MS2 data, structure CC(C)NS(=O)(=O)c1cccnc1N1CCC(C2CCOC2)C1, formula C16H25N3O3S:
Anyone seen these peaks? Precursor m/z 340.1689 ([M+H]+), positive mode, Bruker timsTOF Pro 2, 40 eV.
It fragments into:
(98.005 m/z, 62) "C4H4NS+"|(105.069 m/z, 59) "C8H9+"|(127.036 m/z, 39)|(145.078 m/z, 53)|(150.026 m/z, 42)|(159.114 m/z, 100)|(204.140 m/z, 52)|(227.070 m/z, 67)
Ion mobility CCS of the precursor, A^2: 178.3
